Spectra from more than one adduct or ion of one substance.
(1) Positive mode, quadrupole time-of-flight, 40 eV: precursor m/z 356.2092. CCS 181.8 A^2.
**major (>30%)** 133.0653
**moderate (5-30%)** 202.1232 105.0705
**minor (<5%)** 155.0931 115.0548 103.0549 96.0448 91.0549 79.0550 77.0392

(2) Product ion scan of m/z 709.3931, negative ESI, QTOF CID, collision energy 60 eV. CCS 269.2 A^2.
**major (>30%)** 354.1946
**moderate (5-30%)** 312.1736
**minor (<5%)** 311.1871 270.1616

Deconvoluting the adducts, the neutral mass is 355.2019 from 356.2092 as [M+H]+; 355.2002 from 709.3931 as [2M-H]-.
Q: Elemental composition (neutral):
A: C19H25N5O2
Q: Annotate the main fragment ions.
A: from the [M+H]+ precursor, 202.1232 C13H16NO+; 133.0653 C9H9O+; 115.0548 C9H7+; 105.0705 C8H9+; 96.0448 C5H6NO+
Q: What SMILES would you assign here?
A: c1cccc(CC)c1C(=O)N1CCC(N(C)Cc2cc(=O)[nH]c(N)n2)C1
